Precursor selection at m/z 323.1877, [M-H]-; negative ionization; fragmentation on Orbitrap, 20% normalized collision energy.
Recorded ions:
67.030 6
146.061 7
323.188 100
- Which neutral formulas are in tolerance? C19H24N4O (-0.1 ppm), C11H26ClFN8 (-1.0 ppm), C19H32S2 (+1.3 ppm); 12 CHNOPSFCl formulas within 5 ppm
- What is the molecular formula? C19H24N4O
- Deduced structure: Cc1ccc(NC(=O)N2C3CCC2CC(n2cccn2)C3)cc1C
